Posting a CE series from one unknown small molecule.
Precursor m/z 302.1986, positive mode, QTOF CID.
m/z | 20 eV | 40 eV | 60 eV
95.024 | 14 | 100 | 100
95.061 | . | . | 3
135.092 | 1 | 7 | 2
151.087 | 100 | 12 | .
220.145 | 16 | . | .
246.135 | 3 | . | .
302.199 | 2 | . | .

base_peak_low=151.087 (C8H11N2O+); base_peak_high=95.024 (C4H3N2O+)
{"adduct": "[M+H]+", "fragments": "220.145 C12H18N3O+, 151.087 C8H11N2O+, 95.024 C4H3N2O+", "formula": "C16H23N5O", "smiles": "CC(C)(C)n1cc(C(=O)N2CCCC2c2cnn(C)c2)cn1"}
